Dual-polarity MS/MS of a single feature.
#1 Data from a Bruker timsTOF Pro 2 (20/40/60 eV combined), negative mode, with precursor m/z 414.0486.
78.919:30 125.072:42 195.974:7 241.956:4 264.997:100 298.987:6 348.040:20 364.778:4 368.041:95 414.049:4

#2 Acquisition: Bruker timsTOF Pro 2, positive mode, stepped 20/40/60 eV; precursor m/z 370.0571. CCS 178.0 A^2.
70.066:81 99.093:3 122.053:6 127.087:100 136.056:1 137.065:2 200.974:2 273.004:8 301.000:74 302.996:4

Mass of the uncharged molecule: 369.0504 from 414.0486 as [M+HCOO]-; 369.0498 from 370.0571 as [M+H]+.
Neutral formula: C15H17BrFN3O2. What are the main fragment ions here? from the [M+HCOO]- precursor, 368.041 C15H16BrFN3O2-; 264.997 C11H10BrN2O-; 125.072 C6H9N2O-; 78.919 Br-. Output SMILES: O=C(NCCc1cc(Br)ccc1F)N1CC(=O)N(C2CC2)C1. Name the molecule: N-[2-(5-bromo-2-fluorophenyl)ethyl]-3-cyclopropyl-4-oxoimidazolidine-1-carboxamide.
